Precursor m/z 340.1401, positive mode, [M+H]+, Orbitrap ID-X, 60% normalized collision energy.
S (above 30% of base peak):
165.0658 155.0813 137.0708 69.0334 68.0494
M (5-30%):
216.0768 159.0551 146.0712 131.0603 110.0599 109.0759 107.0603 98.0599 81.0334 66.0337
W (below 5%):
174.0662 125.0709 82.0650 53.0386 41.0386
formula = C17H17N5O3
smiles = c1(C)ncn(CC(=O)NCc2nccnc2-c2ccco2)c(=O)c1C
